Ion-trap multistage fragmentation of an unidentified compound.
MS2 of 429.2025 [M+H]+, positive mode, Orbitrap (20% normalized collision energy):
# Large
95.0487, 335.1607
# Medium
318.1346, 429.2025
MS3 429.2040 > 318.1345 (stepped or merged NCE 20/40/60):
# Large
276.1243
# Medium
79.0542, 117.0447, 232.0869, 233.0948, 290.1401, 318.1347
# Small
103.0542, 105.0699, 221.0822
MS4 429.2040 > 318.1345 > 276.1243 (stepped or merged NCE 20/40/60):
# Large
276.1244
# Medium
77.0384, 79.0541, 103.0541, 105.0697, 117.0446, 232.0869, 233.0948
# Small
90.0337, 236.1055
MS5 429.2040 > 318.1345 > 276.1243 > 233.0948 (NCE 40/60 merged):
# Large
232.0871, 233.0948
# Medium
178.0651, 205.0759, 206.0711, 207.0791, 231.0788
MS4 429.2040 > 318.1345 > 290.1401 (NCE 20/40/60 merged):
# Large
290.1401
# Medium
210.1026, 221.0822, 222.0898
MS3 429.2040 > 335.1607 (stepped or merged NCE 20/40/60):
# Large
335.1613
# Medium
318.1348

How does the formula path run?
C24H25N6O2+ -(C6H9NO)-> C18H16N5O+ -(C2H2O)-> C16H14N5+ -(CH3N2)-> C15H11N3+
C24H25N6O2+ -(C6H9NO)-> C18H16N5O+ -(CO)-> C17H16N5+
C24H25N6O2+ -(C6H6O)-> C18H19N6O+
formula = C24H24N6O2
smiles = Cc1ccc(CNC(=O)CCc2nnc3c4cc(-c5ccc(C)c(C)c5)nn4ccn23)o1
